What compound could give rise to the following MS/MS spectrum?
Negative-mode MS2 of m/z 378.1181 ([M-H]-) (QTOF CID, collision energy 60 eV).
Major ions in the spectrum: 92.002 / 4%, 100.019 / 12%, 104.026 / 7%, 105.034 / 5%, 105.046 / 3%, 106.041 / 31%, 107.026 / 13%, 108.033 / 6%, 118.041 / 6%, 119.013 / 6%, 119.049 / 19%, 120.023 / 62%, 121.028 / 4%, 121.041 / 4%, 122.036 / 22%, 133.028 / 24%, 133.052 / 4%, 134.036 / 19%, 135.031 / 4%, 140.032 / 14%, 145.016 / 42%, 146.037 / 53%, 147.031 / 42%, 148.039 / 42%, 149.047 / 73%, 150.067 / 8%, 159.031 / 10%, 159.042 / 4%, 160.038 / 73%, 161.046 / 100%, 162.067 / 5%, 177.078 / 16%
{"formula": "C17H16F3N5O2", "rdbe": "11", "groups": "amide; aniline nitrogen; benzene ring; pyrimidine; trifluoromethyl", "smiles": "CCN(CC(=O)Nc1ccccc1C(F)(F)F)c1ncnc2onc(C)c12", "name": "2-[ethyl({3-methyl-[1,2]oxazolo[5,4-d]pyrimidin-4-yl})amino]-N-[2-(trifluoromethyl)phenyl]acetamide"}
